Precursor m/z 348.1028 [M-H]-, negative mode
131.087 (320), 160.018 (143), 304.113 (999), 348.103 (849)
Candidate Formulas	C16H19N3O4S (+1.3 ppm), C18H21Cl2N3 (-3.4 ppm), C21H16FNO3 (-3.9 ppm); 85 CHNOPSFCl formulas within 10 ppm
Formula	C16H19N3O4S
Precursor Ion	C16H18N3O4S-
Smiles	c1ccc(C2CN(S(=O)(=O)c3cnn(C)c3)CC2C(=O)O)cc1C
Instrument	Bruker timsTOF Pro 2
Collision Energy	20 eV
Ccs	179.7
